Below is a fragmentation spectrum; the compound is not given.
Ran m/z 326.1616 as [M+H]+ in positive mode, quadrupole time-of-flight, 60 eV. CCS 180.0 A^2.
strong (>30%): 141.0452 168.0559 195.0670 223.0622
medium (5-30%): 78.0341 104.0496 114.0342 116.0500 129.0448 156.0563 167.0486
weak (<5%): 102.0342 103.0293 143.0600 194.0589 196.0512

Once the [M+H]+ adduct is accounted for, M = 326.1616 - 1.0073 = 325.1543 Da.
Of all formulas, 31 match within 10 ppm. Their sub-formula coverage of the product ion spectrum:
C17H19N5O2 +1.4 ppm, 100%
C9H23N7O4S +3.4 ppm, 59%
C15H18F3N5 +8.9 ppm, 69%
best_formula=C17H19N5O2 ppm_error=+1.4 rdbe=11
Observed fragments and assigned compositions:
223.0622 C12H7N4O+, loss of C5H13NO
195.0670 C11H7N4+, loss of C6H13NO2
103.0293 C6H3N2+, loss of C11H17N3O2
78.0341 C5H4N+, loss of C12H16N4O2
Bond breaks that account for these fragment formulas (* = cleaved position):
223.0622 *C(=O)c1cnn2c(-c3cccnc3)ccnc12
195.0670 *c1cnn2c(-c3cccnc3)ccnc12
78.0341 *c1cccnc1
Everything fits CCC(C)(O)CNC(=O)c1cnn2c(-c3cccnc3)ccnc12, a C17H19N5O2 molecule.
